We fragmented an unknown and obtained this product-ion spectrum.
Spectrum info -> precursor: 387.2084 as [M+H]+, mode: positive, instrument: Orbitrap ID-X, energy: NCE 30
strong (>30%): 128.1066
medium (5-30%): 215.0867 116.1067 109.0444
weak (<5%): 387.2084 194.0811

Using [M+H]+, the arithmetic 387.2084 - 1.0073 gives 386.2011 Da for M.
A 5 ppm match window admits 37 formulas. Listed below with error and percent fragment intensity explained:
C15H27FN8OS -0.3 ppm, 92%
C22H27FN2O3 +1.4 ppm, 100%
C19H28F2N2O4 -1.5 ppm, 100%
C17H28ClFN6O +3.6 ppm, 91%
Fragment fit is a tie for C22H27FN2O3 and C19H28F2N2O4. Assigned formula C22H27FN2O3 (+1.4 ppm, RDBE 10).
Candidate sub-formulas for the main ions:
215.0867 C14H12FO+, loss of C8H16N2O2
128.1066 C7H14NO+, loss of C15H14FNO2
116.1067 C6H14NO+, loss of C16H14FNO2
109.0444 C7H6F+, loss of C15H22N2O3; fluorobenzyl
Pieces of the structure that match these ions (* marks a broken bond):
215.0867 *Cc1ccc(OCc2cccc(F)c2)cc1
128.1066 *C(C)(C)N1CCOCC1
109.0444 *Cc1cccc(F)c1
The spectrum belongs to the C22H27FN2O3 compound C1COCCN1C(C)(C)C(=O)NCc1ccc(OCc2cccc(F)c2)cc1.
